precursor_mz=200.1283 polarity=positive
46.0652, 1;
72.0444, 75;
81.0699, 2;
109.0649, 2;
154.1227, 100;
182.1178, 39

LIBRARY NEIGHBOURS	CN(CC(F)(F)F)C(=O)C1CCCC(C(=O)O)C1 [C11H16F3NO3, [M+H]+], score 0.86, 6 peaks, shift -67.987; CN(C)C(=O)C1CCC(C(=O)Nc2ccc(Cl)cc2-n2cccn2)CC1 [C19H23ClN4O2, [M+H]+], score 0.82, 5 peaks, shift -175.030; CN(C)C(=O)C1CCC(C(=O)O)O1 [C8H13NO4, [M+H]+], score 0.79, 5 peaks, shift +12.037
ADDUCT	[M+H]+
NEUTRAL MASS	199.1208
FORMULA	C10H17NO3
FRAGMENTS	182.1178 C10H16NO2+, 154.1227 C9H16NO+, 72.0444 C3H6NO+
NEUTRAL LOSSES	H2O (water) to 182.1178, CH2O2 (formic acid (or H2O + CO)) to 154.1227
SMILES	CN(C)C(=O)C1CCC(C(=O)O)CC1
INSTRUMENT	Orbitrap ID-X
COLLISION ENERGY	NCE 30%
